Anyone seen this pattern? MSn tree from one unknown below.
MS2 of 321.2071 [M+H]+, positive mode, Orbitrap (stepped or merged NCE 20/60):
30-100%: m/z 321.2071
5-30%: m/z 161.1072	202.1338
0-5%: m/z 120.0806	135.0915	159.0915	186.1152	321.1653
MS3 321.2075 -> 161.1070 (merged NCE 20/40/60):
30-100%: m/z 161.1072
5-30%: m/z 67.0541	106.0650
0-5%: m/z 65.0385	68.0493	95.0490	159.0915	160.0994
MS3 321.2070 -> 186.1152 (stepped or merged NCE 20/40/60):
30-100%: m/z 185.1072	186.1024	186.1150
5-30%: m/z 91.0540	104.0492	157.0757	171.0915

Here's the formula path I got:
C20H25N4+ -(C10H12N2)-> C10H13N2+
C20H25N4+ -(C8H11N2)-> C12H14N2+
Formula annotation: C20H24N4
Annotated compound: 1-{2-cyclopropyl-5H,6H,7H-cyclopenta[d]pyrimidin-4-yl}-4-phenylpiperazine
Give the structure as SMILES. c1ccc(N2CCN(c3nc(C4CC4)nc4c3CCC4)CC2)cc1
